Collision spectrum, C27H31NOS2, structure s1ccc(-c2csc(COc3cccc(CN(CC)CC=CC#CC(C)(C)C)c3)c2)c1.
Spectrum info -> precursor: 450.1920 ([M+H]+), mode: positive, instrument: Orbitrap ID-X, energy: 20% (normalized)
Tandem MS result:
BEGIN PEAKS
58.065 = 3% "C3H8N+"
79.054 = 7% "C6H7+"
91.054 = 4% "C7H7+"
93.070 = 58% "C7H9+"
105.070 = 8% "C8H9+"
119.086 = 3% "C9H11+"
121.101 = 9% "C9H13+"
123.080 = 3% "C8H11O+"
178.999 = 100% "C9H7S2+"
190.999 = 6%
193.014 = 9%
202.998 = 5%
243.030 = 3% "C14H11S2+"
251.054 = 5%
299.093 = 7%
328.083 = 24% "C18H18NOS2+"
450.194 = 27% "C27H32NOS2+"
END PEAKS
